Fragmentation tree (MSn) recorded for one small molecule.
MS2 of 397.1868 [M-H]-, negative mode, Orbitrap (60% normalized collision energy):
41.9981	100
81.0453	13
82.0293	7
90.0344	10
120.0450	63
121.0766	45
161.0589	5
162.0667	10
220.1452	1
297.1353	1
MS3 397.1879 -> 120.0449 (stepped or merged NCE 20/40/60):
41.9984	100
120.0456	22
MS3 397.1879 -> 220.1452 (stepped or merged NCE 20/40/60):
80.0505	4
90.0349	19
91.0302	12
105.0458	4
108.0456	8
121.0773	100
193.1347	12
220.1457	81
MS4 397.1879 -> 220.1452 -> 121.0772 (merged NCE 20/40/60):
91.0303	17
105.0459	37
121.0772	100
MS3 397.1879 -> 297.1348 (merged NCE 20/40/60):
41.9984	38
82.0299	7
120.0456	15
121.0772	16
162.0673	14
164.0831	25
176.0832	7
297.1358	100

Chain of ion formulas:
C21H25N4O4- -(C14H19N3O3)-> C7H6NO-
C21H25N4O4- -(C9H7NO3)-> C12H18N3O- -(C5H9NO)-> C7H9N2-
C21H25N4O4- -(C5H8O2)-> C16H17N4O2-
Question: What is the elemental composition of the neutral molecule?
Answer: C21H26N4O4
Question: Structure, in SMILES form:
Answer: Cn1cc(C2C(CNC(=O)c3cccc(C(=O)O)c3)CC(=O)N2C(C)(C)C)cn1
Question: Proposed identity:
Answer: rac-3-({[(2R,3S)-1-tert-butyl-2-(1-methyl-1H-pyrazol-4-yl)-5-oxopyrrolidin-3-yl]methyl}carbamoyl)benzoic acid
